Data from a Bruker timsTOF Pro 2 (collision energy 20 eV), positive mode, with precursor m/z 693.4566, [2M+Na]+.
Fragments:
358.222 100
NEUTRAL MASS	335.2321
FORMULA	C17H29N5O2
FRAGMENTS	358.222 C17H29N5NaO2+
RDBE	6
